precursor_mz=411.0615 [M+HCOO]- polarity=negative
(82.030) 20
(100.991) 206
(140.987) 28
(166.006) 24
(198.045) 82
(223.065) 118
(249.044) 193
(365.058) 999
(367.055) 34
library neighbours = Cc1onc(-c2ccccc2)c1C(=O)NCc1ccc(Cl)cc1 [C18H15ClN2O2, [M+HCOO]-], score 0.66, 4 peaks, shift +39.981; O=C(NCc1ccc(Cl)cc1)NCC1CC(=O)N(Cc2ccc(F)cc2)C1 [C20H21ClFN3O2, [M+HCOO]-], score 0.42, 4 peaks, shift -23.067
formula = C16H16Cl2N4O2
fragments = 365.058 C16H15Cl2N4O2-; 249.044 C12H10ClN2O2-; 223.065 C11H12ClN2O-; 198.045 C8H9ClN3O-; 100.991 C3H2ClN2-
neutral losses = CH2O2 (formic acid from the adduct) to 365.058
rdbe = 10
smiles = O=C(Cn1cc(Cl)cn1)N1CCN(Cc2ccc(Cl)cc2)C(=O)C1
instrument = Bruker timsTOF Pro 2
collision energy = stepped 20/40/60 eV
ccs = 195.7
